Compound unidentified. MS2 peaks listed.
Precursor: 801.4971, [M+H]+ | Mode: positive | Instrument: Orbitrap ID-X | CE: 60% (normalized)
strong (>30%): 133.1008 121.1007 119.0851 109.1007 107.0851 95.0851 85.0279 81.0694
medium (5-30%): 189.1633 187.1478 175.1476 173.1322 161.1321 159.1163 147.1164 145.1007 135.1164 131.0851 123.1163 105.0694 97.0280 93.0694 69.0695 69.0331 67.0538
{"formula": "C42H72O14", "name": "Mogroside IIA1", "smiles": "CC(CCC(OC1OC(COC2OC(CO)C(O)C(O)C2O)C(O)C(O)C1O)C(C)(C)O)C1CCC2(C)C3CC=C4C(CCC(O)C4(C)C)C3(C)C(O)CC12C"}
